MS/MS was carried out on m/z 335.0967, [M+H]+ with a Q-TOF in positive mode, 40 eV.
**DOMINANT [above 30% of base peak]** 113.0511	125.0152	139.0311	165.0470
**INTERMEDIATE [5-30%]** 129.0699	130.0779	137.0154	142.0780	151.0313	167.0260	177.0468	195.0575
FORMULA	C17H16ClFN2O2
SMILES	O=C(Nc1ccncc1F)C1(c2ccc(Cl)cc2)CCOCC1
